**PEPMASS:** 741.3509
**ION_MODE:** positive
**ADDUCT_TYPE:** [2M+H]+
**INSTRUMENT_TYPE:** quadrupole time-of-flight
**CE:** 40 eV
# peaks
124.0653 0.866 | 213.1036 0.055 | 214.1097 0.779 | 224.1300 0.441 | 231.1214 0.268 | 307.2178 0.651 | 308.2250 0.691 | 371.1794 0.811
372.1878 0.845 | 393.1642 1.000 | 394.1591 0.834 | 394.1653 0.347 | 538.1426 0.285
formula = C18H27FN2O3S
smiles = Cc1ccc(CS(=O)(=O)N2CCCC(CNC(=O)C(C)C)C2)c(F)c1
name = N-({1-[(2-fluoro-4-methylphenyl)methanesulfonyl]piperidin-3-yl}methyl)-2-methylpropanamide
